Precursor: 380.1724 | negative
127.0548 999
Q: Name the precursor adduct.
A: [M+HCOO]-
Q: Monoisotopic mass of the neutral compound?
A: 335.1746
Q: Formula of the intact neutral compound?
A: C19H21N5O
Q: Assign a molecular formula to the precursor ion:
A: C20H22N5O3-
Q: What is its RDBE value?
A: 12
Q: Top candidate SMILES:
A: O=C(Cn1cnnn1)N(Cc1cccc2ccccc12)C1CCCC1
Q: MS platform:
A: Bruker timsTOF Pro 2
Q: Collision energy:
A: 60 eV
Q: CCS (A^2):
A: 193.1
